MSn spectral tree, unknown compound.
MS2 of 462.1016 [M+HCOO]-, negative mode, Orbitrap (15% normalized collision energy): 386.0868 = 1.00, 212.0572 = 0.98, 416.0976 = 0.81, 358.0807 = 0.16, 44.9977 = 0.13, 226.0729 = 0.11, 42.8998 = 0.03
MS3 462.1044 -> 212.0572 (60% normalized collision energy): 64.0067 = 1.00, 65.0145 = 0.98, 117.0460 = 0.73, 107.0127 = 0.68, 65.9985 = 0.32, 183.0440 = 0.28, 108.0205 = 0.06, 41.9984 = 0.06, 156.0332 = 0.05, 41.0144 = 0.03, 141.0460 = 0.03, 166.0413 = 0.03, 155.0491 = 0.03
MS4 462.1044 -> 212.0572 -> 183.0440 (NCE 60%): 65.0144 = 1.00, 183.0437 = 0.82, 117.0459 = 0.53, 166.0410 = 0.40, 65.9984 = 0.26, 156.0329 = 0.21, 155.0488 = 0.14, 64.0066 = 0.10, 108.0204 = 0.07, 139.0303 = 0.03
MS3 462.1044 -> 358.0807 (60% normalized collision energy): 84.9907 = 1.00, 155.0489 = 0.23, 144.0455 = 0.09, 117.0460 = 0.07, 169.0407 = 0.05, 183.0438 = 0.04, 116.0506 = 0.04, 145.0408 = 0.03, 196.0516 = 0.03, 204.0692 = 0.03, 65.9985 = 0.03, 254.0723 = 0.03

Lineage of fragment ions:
C20H15F3N5O5- -(C10H9F3O4)-> C10H6N5O- -(HN2)-> C10H5N3O-
FORMULA: C19H14F3N5O3
SMILES: c1cc(C(O)Cn2cnc3c(nnn3-c3ccccc3)c2=O)ccc1OC(F)(F)F
